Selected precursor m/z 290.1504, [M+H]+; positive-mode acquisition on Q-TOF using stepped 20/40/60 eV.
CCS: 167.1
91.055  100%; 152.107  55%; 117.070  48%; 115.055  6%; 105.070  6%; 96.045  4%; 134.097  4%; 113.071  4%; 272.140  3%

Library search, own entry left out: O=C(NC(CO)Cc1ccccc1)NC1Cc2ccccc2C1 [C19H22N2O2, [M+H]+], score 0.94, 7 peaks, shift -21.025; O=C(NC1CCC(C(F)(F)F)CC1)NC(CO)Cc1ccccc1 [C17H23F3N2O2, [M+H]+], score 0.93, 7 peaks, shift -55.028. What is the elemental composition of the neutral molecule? C15H19N3O3. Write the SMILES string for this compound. Cc1cc(CNC(=O)NC(CO)Cc2ccccc2)on1.
